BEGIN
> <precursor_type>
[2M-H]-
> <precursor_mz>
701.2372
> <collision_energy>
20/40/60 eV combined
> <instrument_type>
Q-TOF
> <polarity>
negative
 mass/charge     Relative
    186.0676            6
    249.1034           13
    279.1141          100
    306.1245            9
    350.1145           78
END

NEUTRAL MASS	351.1219
FORMULA	C19H17N3O4
PRECURSOR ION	C38H33N6O8-
FRAGMENTS	350.1145 C19H16N3O4-; 306.1245 C18H16N3O2-; 186.0676 C10H8N3O-
RDBE	13
SMILES	COc1ccc(CNC(=O)c2ccc(-n3cccn3)cc2)cc1C(=O)O
